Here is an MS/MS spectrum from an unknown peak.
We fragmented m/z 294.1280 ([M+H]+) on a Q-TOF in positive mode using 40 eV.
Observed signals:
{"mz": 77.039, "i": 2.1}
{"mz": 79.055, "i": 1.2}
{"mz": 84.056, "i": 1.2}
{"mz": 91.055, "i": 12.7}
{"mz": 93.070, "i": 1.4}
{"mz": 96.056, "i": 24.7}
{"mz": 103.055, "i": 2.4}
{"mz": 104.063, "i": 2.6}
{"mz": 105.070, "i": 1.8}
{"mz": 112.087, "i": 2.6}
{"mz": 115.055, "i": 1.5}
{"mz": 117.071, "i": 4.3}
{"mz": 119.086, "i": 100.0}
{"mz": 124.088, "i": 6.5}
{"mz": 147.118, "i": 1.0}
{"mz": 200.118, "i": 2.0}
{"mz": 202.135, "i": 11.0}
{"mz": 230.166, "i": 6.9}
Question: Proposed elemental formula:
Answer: C14H19N3O2S
Question: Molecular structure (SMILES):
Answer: CCn1c(C)nnc1S(=O)(=O)Cc1cc(C)ccc1C
